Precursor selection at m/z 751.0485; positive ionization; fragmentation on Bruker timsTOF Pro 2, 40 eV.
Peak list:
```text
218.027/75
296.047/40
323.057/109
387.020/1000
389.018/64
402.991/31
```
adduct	[2M+Na]+
formula	C14H12N4O4S2
smiles	Cn1ncnc1S(=O)(=O)Cc1csc(-c2ccc3c(c2)OCO3)n1
